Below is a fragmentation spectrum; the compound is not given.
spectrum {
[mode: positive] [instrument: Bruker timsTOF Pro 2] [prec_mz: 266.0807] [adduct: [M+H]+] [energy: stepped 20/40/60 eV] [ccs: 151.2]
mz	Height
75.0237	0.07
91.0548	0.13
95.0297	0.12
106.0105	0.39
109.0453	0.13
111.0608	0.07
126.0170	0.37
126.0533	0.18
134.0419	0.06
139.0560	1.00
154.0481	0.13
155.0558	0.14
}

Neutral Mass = 265.0726
Precursor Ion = C11H12F4NO2+
Fragments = 155.0558 C5H8F3NO+; 154.0481 C5H7F3NO+; 126.0533 C4H7F3N+; 126.0170 C3H3F3NO+; 111.0608 C7H8F+; 109.0453 C7H6F+; 106.0105 C3H2F2NO+; 95.0297 C6H4F+
Diagnostic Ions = 109.0453 = fluorobenzyl
Formula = C11H11F4NO2
Groups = amide; benzene ring; trifluoromethyl; aryl fluoride
Name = 2-(2-fluorophenoxy)-N-(2,2,2-trifluoroethyl)propanamide
Smiles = c1cccc(OC(C)C(=O)NCC(F)(F)F)c1F
